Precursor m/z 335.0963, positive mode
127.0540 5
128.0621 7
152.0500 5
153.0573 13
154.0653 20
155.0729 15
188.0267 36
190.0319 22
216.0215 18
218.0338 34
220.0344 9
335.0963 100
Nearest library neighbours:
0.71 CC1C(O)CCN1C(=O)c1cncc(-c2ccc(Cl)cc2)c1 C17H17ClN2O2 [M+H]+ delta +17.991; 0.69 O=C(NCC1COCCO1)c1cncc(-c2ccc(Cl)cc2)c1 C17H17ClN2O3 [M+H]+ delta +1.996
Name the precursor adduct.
[M+H]+
Which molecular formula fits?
C17H16ClFN2O2
Determine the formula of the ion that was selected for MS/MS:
C17H17ClFN2O2+
Major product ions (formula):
216.0215 C12H7ClNO+, 188.0267 C11H7ClN+, 154.0653 C11H8N+
Annotation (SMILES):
O=C(c1cncc(-c2ccc(Cl)cc2)c1)N1CC(F)CC1CO
Instrument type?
Bruker timsTOF Pro 2
CE:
20/40/60 eV combined
Collision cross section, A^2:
183.1
